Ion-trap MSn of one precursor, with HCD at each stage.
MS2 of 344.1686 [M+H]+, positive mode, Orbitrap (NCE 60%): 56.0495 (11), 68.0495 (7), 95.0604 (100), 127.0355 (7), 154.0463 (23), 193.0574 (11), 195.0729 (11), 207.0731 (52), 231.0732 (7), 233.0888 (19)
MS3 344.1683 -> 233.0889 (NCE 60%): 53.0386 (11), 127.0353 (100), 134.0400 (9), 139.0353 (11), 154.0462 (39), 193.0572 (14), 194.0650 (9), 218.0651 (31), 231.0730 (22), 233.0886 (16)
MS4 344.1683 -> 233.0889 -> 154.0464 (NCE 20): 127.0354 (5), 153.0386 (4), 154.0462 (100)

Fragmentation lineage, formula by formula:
C18H20F2N5+ -(C5H9N3)-> C13H11F2N2+
formula	C18H19F2N5
smiles	Cc1cn[nH]c1CNC1CCc2nc(-c3ccc(F)cc3F)cn2C1
